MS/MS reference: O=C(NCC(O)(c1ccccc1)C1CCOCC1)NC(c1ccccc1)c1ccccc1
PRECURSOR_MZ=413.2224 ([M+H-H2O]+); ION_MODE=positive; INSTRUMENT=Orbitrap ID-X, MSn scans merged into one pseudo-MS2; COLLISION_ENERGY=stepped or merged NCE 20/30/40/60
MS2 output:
167.0854:100 165.0698:45 152.0619:44 204.1383:23 166.0777:12 150.0463:9 91.0540:8 413.2222:7
